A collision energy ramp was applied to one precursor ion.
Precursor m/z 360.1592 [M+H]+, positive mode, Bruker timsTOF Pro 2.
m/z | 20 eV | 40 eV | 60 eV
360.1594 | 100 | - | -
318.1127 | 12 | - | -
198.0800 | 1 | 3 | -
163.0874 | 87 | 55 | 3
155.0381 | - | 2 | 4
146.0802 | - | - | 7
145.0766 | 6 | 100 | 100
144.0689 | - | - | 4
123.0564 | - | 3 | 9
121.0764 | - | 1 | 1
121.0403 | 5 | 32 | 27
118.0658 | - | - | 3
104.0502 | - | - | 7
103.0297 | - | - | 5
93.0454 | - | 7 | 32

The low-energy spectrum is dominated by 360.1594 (C18H23ClN5O+), the high-energy spectrum by 145.0766 (C9H9N2+).
Q: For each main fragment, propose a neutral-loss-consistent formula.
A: 318.1127 C15H17ClN5O+; 163.0874 C9H11N2O+; 145.0766 C9H9N2+; 121.0403 C6H5N2O+; 93.0454 C5H5N2+
Q: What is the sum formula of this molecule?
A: C18H22ClN5O
Q: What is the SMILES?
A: CC(C)Nc1ncccc1C(=O)N1CCN(c2ccc(Cl)cn2)CC1
